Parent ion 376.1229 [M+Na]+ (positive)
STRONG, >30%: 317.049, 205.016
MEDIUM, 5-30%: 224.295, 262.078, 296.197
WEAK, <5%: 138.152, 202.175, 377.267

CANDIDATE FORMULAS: C15H20FN5O2S (+4.3 ppm), C18H22F2NO2P (-5.5 ppm), C19H25Cl2NO (+6.7 ppm), C13H28N3O2PS2 (-6.7 ppm); 65 CHNOPSFCl formulas within 10 ppm
FORMULA: C15H20FN5O2S
PRECURSOR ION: C15H20FN5NaO2S+
GROUPS: sulfonamide; benzene ring; aryl fluoride
SMILES: CCN(C)S(=O)(=O)NC1CCc2nnc(-c3ccc(F)cc3)n2C1
INSTRUMENT: Bruker timsTOF Pro 2
COLLISION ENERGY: 40 eV
CCS: 187.3
